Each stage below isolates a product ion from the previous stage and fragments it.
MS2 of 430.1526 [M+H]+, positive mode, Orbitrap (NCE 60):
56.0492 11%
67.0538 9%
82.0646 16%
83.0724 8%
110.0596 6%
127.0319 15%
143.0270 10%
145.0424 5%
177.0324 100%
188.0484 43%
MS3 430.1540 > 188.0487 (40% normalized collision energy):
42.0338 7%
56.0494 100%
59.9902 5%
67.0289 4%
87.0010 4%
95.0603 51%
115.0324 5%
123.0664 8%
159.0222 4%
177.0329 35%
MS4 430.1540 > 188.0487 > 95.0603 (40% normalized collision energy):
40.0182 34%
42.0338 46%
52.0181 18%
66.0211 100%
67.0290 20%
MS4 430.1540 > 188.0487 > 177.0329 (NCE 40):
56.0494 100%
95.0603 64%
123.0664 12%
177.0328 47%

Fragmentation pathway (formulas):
C20H24N5O4S+ -(C14H14N2O2)-> C6H10N3O2S+ -(CH3NO2S)-> C5H7N2+
1. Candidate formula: C20H23N5O4S
2. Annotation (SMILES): c1ccc(-c2ccno2)cc1NC(=O)C1CCN(S(=O)(=O)c2cn(CC)cn2)CC1
3. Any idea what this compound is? 1-[(1-ETHYL-1H-IMIDAZOL-4-YL)SULFONYL]-N-[3-(1,2-OXAZOL-5-YL)PHENYL]PIPERIDINE-4-CARBOXAMIDE
